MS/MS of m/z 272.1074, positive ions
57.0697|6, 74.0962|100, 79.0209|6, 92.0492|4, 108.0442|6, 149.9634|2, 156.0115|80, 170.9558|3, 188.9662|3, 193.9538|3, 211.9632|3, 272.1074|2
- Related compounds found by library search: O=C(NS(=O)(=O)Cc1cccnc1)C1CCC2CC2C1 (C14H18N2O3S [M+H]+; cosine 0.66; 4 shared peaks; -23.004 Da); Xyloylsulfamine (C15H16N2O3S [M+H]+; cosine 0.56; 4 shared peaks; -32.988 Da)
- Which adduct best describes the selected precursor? [M+H]+
- Formulas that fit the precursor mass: C8H18FN3O4S (-0.3 ppm), C6H12F3N7O2 (-1.2 ppm), C11H17N3O3S (+3.9 ppm); 13 CHNOPSFCl formulas within 5 ppm
- Top-ranked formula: C11H17N3O3S
- How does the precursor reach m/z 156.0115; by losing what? C5H12N2O
- Compound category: Benzene and substituted derivatives / Benzenesulfonamides
- What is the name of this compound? Carbutamide
- Which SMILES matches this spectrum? CCCCNC(=O)NS(=O)(=O)c1ccc(N)cc1
- Which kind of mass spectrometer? Orbitrap ID-X
- CE: 20% (normalized)
